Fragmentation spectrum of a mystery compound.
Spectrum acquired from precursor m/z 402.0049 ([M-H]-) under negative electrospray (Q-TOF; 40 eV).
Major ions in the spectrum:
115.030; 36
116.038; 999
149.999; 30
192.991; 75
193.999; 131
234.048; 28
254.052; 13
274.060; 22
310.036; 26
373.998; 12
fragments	193.999 C7H4ClF3N-
formula	C14H9ClF3N5O2S
rdbe	11
smiles	O=S(=O)(Nc1ccc(Cl)c(C(F)(F)F)c1)c1cccc(-n2cnnn2)c1
